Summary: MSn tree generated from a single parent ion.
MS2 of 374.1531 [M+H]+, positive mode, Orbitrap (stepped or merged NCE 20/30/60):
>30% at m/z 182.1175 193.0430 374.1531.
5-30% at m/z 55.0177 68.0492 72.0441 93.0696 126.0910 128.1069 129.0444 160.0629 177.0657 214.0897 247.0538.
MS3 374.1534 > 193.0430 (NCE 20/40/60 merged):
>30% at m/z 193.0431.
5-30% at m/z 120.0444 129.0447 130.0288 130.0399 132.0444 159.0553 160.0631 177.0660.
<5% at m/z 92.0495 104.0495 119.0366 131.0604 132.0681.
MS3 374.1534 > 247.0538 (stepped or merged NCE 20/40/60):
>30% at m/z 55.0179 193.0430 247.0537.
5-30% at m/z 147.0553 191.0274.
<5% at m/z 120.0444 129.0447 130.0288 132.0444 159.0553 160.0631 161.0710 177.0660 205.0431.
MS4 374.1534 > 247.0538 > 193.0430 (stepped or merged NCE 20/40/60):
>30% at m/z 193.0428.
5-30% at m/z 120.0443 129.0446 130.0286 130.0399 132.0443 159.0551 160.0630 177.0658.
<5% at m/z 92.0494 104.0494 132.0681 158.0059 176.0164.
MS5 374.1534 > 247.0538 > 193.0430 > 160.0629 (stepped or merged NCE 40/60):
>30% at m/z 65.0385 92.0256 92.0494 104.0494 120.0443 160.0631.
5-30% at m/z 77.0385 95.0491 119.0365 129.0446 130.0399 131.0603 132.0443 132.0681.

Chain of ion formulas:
C19H24N3O3S+ -(C10H15NO2)-> C9H9N2OS+
C19H24N3O3S+ -(C7H13NO)-> C12H11N2O2S+ -(C3H2O)-> C9H9N2OS+ -(HS)-> C9H8N2O+
FORMULA	C19H23N3O3S
SMILES	c1cccc2[nH]c(CSCCC(=O)N3C4CCC3CC(O)C4)nc(=O)c12
